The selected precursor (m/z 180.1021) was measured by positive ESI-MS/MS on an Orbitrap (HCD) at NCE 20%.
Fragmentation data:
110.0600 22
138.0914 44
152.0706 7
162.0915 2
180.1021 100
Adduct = [M+H]+
Neutral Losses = C2H4 (ethylene) to 152.0706, C2H2O (ketene) to 138.0914
Formula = C10H13NO2
Class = Anilides
Smiles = CCOc1ccc(NC(C)=O)cc1
Name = phenacetin
